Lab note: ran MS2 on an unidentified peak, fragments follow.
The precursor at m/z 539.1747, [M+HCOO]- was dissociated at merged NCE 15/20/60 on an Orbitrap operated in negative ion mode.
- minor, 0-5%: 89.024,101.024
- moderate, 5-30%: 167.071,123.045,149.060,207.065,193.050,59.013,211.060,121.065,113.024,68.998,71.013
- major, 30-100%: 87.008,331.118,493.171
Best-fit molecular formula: C24H30O11. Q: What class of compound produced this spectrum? Prenol lipids. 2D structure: CC1C(=O)CC2C(C(=O)OCCc3ccc(O)cc3)=COC(OC3OC(CO)C(O)C(O)C3O)C12. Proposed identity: Syringopicroside. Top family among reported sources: Oleaceae.
